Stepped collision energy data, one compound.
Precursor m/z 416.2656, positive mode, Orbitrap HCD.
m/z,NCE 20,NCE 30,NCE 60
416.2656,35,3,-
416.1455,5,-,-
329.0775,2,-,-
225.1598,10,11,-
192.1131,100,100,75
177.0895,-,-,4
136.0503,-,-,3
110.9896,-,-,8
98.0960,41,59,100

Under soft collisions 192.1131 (C10H14N3O+) leads; under hard collisions 98.0960 (C6H12N+) leads.
ADDUCT: [M+H]+
FRAGMENTS: 225.1598 C12H21N2O2+, 192.1131 C10H14N3O+, 98.0960 C6H12N+
FORMULA: C22H33N5O3
SMILES: CC(C)(C)c1cn2nc(OCC3CCN(C(=O)NC4CCOCC4)CC3)ccc2n1
